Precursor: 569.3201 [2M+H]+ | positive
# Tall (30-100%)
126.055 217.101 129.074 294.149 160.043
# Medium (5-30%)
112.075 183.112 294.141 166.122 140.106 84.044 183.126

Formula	C14H24N2O2S
Fragments	160.043 C6H10NO2S+; 129.074 C7H13S+; 126.055 C6H8NO2+
Groups	amide, lactam, thioether
Smiles	CCN1CC(C(=O)NCCSC2CCCC2)CC1=O
Instrument	Bruker timsTOF Pro 2
Collision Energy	60 eV
Ccs	244.5
